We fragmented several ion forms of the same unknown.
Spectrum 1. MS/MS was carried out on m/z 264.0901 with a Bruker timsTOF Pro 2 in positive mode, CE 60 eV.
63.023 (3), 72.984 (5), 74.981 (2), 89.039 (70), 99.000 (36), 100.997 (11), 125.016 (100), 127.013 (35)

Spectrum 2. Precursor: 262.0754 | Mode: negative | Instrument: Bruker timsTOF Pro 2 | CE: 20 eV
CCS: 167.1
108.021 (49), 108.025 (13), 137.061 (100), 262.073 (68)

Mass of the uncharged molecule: 263.0828 from 264.0901 as [M+H]+, 263.0827 from 262.0754 as [M-H]-.
Formula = C13H14ClN3O
Fragments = from the [M+H]+ precursor, 125.016 C7H6Cl+, 89.039 C7H5+
Name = N-{1-[(4-chlorophenyl)methyl]-1H-pyrazol-4-yl}propanamide
Smiles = CCC(=O)Nc1cnn(Cc2ccc(Cl)cc2)c1
